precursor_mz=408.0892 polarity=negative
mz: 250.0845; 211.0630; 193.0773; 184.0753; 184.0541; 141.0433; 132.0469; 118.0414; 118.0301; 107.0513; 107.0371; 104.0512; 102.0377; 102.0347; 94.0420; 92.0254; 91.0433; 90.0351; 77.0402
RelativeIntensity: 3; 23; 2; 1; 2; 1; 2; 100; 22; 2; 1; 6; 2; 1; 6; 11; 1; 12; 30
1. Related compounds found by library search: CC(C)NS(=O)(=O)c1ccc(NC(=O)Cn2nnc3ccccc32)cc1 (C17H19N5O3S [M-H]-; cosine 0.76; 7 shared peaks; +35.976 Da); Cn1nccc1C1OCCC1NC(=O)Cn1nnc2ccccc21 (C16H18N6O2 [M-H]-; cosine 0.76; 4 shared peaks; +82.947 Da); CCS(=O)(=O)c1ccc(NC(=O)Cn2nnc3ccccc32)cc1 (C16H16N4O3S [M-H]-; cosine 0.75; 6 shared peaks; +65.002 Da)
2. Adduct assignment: [M-H]-
3. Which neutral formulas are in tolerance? C18H15N7O3S (+1.9 ppm), C17H26Cl2NO4P (-2.9 ppm), C16H22Cl2F5NO (-8.3 ppm); 189 CHNOPSFCl formulas within 10 ppm
4. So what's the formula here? C18H15N7O3S
5. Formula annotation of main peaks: 118.0414 C6H4N3-; 118.0301 C7H4NO-; 92.0254 C4H2N3-; 90.0351 C6H4N-; 77.0402 C6H5-
6. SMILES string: O=S(=O)(Nc1ncccn1)c1ccc(NC(=O)Cn2nnc3ccccc32)cc1
7. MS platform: Bruker timsTOF Pro 2
8. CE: 60 eV
9. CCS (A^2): 196.9
